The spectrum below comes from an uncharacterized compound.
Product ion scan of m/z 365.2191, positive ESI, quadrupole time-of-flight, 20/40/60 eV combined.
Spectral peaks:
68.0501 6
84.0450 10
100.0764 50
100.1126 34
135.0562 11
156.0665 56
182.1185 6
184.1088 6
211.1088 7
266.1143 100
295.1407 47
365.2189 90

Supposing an [M+H]+ ion, M works out to 365.2191 - 1.0073 = 364.2118 Da.
Accurate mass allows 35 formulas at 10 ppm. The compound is C18H28N4O4 (+2.1 ppm, 7 rings plus double bonds).
Peak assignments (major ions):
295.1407 C13H19N4O4+, loss of C5H10
266.1143 C12H16N3O4+, loss of C6H13N
211.1088 C10H15N2O3+, loss of C8H14N2O
182.1185 C10H16NO2+, loss of C8H13N3O2
156.0665 C7H10NO3+, loss of C11H19N3O
135.0562 C7H7N2O+, loss of C11H22N2O3
100.1126 C6H14N+, loss of C12H15N3O4
100.0764 C5H10NO+, loss of C13H19N3O3
84.0450 C4H6NO+, loss of C14H23N3O3
Rough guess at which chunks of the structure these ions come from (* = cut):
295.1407 *N1CC(C(=O)N2CC(OC)CC2c2nnc(C)o2)CC1=O
266.1143 *C(=O)CC(*)C(=O)N1CC(OC)CC1c1nnc(C)o1
211.1088 *C1CC(OC)CN1C(=O)C1CC(=O)N(*)C1
182.1185 *C(=O)C1CC(=O)N(C(CC)CC)C1
Identification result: 4-[(2R,4R)-4-methoxy-2-(5-methyl-1,3,4-oxadiazol-2-yl)pyrrolidine-1-carbonyl]-1-(pentan-3-yl)pyrrolidin-2-one (C18H28N4O4) with SMILES CCC(CC)N1CC(C(=O)N2CC(OC)CC2c2nnc(C)o2)CC1=O.
